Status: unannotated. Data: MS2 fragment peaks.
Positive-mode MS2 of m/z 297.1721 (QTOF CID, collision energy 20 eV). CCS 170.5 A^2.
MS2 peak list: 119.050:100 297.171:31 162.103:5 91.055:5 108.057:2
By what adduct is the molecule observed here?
[M+H]+
Q: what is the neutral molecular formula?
C17H20N4O
Structure, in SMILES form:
C1CC(NC(=O)c2ccccc2C)CCN1c1cnccn1
